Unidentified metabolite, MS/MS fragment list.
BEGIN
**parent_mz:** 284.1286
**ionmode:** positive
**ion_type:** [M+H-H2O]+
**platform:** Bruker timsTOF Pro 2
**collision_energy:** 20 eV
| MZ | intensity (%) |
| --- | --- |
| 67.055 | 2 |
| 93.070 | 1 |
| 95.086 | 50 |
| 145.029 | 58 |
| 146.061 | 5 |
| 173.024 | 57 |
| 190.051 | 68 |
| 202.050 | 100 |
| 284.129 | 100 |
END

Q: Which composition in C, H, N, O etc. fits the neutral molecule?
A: C17H19NO4
Q: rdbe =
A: 9
Q: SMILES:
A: O=C(NCC1CCCC(O)C1)c1cc2ccccc2c(=O)o1
